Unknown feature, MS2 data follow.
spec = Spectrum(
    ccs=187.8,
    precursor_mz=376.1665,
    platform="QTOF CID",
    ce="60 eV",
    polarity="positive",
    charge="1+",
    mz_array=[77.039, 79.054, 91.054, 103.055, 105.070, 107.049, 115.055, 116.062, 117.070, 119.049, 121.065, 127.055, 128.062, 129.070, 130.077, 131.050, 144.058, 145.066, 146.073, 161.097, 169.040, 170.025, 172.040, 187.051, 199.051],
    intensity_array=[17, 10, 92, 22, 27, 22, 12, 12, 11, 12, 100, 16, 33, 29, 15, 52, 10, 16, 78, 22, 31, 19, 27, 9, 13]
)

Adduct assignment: [M+H]+. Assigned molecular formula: C22H21N3O3. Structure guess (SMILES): COc1ccc(C2CCCN2Cc2nc3c(oc4ccccc43)c(=O)[nH]2)cc1.
